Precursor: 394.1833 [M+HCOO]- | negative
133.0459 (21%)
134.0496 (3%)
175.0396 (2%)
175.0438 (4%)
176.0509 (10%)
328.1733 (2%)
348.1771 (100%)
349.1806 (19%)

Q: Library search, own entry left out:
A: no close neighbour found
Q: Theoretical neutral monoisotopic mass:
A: 349.1853
Q: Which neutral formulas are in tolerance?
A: C20H25F2NO2 (-0.7 ppm), C12H27ClF3N5O (-1.5 ppm), C12H24FN7O4 (-6.5 ppm), C13H28N5O4P (-8.0 ppm); 34 CHNOPSFCl formulas within 10 ppm
Q: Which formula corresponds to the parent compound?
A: C20H25F2NO2
Q: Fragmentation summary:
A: 348.1771 C20H24F2NO2-, 175.0438 C10H6FNO-, 133.0459 C9H6F-
Q: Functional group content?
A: amide, benzene ring, aryl fluoride
Q: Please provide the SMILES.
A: O=C(NC1CCOC2(CCCCC2)C1)C1CC1c1ccc(F)cc1F
Q: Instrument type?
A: Bruker timsTOF Pro 2
Q: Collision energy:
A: stepped 20/40/60 eV
Q: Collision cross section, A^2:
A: 199.1
